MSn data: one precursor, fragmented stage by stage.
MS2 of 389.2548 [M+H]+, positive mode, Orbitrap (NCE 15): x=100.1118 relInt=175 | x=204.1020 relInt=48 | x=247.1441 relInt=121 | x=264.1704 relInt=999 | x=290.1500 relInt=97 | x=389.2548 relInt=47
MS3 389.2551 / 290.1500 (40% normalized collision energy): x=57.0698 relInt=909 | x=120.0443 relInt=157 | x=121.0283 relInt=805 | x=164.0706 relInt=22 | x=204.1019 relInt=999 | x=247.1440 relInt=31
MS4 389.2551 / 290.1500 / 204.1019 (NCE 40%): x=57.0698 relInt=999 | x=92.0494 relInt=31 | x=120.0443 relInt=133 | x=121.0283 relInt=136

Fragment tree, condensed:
C21H33N4O3+, minus C6H13N gives C15H20N3O3+, minus C3H6N2O gives C12H14NO2+
Provide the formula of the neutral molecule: C21H32N4O3. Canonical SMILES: CC(C)(C)C(=O)Nc1ccc(C(=O)NCCNC(=O)NC2CCCCC2)cc1.
